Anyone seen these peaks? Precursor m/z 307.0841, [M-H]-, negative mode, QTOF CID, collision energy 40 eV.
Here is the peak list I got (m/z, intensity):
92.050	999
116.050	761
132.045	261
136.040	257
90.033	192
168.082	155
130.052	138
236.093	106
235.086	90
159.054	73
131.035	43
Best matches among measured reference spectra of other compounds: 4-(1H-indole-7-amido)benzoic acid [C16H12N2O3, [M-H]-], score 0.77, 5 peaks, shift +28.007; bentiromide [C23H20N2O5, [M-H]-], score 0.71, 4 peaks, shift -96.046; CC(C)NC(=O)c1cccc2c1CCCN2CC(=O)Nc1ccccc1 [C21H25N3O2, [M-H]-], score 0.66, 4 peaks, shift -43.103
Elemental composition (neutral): C16H12N4O3
Can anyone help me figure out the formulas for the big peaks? 136.040 C7H6NO2-; 132.045 C8H6NO-; 92.050 C6H6N-; 90.033 C6H4N-
Which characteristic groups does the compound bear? carboxylic acid; amide; benzene ring
Candidate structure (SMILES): O=C(O)c1cccc(NC(=O)c2cn(-c3ccccc3)nn2)c1
